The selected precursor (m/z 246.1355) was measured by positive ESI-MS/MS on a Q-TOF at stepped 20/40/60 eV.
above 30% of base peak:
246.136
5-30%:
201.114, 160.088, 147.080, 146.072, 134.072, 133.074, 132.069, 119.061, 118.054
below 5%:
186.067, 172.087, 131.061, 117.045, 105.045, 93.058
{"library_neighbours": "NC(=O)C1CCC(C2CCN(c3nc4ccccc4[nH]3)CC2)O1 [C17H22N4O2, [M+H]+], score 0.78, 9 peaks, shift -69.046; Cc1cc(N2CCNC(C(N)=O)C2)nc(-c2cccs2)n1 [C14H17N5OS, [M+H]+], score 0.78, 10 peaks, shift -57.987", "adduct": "[M+H]+", "neutral_mass": "245.1277", "candidate_formulas": "C12H15N5O (+2.3 ppm), C9H16FN5O2 (-2.4 ppm), C10H20N3O2P (-4.4 ppm), C6H17F2N5O3 (-7.0 ppm), C11H19NO5 (+7.8 ppm); 8 CHNOPSFCl formulas within 10 ppm", "formula": "C12H15N5O", "smiles": "Cc1cc(N2CCNC(C(N)=O)C2)c(C#N)cn1"}
